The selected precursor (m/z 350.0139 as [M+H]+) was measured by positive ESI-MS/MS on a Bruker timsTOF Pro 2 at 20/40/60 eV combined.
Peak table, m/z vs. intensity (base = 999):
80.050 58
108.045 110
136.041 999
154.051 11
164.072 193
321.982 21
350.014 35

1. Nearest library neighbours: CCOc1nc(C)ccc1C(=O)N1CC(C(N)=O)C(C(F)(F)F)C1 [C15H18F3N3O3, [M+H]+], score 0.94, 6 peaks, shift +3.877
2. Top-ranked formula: C14H12BrN3O3
3. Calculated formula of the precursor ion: C14H13BrN3O3+
4. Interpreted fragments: 108.045 C6H6NO+; 80.050 C5H6N+
5. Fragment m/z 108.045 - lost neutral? C8H7BrN2O2
6. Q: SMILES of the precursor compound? CCOc1nc(C)ccc1-c1nc(-c2ccc(Br)o2)no1
